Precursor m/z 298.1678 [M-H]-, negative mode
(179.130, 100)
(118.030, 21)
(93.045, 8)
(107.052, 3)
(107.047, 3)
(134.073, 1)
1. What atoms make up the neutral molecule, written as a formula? C16H21N5O
2. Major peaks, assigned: 179.130 C9H15N4-; 118.030 C7H4NO-; 93.045 C5H5N2-
3. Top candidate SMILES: CCN1CCN(C(=O)Cc2ccncc2)CC1c1ncc[nH]1
4. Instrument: Bruker timsTOF Pro 2
5. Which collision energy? 40 eV
6. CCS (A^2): 171.8
